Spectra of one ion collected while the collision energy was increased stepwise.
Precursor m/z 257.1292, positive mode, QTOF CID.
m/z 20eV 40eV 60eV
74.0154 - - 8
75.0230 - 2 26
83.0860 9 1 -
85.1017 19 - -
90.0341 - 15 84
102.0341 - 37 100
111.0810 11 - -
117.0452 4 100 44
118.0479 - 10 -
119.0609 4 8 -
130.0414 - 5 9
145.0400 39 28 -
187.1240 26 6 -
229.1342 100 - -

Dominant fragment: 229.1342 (C14H17N2O+) at low energy, 102.0341 (C7H4N+) at high energy.
- Which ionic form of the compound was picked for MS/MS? [M+H-H2O]+
- What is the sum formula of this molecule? C15H18N2O3
- Structure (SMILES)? c1(NC(=O)CC(CC)(CC)C(=O)O)cccc(C#N)c1
